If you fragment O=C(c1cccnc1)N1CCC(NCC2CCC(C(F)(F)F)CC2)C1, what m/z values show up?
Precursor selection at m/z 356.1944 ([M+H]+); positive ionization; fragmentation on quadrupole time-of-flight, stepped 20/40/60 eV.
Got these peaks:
mz	RelativeIntensity	assignment
78.0341	35	C5H4N+
106.0293	69	C6H4NO+
108.0452	4	C6H6NO+
125.0767	3	C8H10F+
175.0870	22	C10H11N2O+
192.1135	5	C10H14N3O+
328.1634	5	C16H21F3N3O+
356.1946	100	C18H25F3N3O+
